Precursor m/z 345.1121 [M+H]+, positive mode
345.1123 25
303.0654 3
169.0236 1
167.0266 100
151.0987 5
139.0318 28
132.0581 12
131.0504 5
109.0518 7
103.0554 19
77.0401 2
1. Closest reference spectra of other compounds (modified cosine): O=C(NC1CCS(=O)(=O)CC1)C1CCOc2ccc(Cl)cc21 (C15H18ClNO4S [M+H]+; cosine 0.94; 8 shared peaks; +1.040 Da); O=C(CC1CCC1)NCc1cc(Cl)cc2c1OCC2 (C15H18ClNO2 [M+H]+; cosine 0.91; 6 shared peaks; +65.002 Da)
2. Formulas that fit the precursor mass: C11H21FN2O7S (-1.5 ppm), C17H17ClN4O2 (+2.4 ppm), C15H18F6S (+4.3 ppm), C12H17FN6O3S (-5.4 ppm); 90 CHNOPSFCl formulas within 10 ppm
3. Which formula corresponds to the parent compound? C17H17ClN4O2
4. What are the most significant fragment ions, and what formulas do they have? 167.0266 C9H8ClO+; 151.0987 C7H11N4+; 139.0318 C8H8Cl+; 131.0504 C9H7O+; 103.0554 C8H7+
5. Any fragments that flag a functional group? 77.0401 = phenyl
6. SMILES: CC(C)n1cc(C#N)c(NC(=O)C2CCOc3ccc(Cl)cc32)n1
7. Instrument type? Bruker timsTOF Pro 2
8. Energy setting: stepped 20/40/60 eV
9. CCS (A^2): 182.8
